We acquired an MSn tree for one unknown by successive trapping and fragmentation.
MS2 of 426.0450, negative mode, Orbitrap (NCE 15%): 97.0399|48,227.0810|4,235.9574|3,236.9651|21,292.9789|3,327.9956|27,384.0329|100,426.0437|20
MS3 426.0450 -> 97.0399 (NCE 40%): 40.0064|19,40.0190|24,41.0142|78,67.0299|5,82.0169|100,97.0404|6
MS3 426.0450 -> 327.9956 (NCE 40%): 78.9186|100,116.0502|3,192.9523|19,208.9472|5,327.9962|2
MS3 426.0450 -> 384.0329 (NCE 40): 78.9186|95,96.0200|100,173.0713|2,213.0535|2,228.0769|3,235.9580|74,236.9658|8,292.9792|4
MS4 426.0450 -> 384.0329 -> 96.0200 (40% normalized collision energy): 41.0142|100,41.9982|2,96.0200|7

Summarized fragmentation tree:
C20H17BrN3O3- -(C16H12BrNO2)-> C4H5N2O-
C20H17BrN3O3- -(C4H6N2O)-> C16H11BrNO2-
C20H17BrN3O3- -(C2H2O)-> C18H15BrN3O2-
- PRECURSOR_TYPE: [M-H]-
- What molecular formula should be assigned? C20H18BrN3O3
- Structure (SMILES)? Cc1cc(NC(=O)C(Cc2ccccc2)NC(=O)c2cccc(Br)c2)no1
